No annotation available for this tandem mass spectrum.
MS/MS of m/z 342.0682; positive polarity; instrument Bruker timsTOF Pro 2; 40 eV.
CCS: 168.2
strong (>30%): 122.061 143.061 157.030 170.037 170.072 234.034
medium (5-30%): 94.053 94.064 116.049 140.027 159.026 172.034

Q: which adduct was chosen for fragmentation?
[M+H]+
Q: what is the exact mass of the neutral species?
341.0601
What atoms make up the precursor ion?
C14H17ClN3O3S+
Major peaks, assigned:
140.027 C7H7ClN+, 122.061 C7H8NO+, 94.064 C6H8N+, 94.053 C5H6N2+
How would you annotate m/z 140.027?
C7H7ClN+
From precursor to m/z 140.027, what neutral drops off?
C7H10N2O3S
Elemental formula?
C14H16ClN3O3S
Unsaturation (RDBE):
8
What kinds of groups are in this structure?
alcohol; aniline nitrogen; sulfonamide; benzene ring; pyrazole; aryl chloride
Proposed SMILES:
c1ccc(NS(=O)(=O)c2ccnn2C2CCC2)c(Cl)c1CO
